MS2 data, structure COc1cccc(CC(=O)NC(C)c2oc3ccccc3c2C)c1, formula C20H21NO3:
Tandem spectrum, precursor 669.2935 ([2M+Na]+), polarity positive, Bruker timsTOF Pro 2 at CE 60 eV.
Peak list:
tall (over 30%): m/z 346.1395 [C20H21NNaO3+]
medium (5 to 30%): m/z 166.0595
short (up to 5%): m/z 159.0826 / 165.0522 / 165.0586 [C12H7N+] / 188.0687 [C9H11NNaO2+] / 215.0827
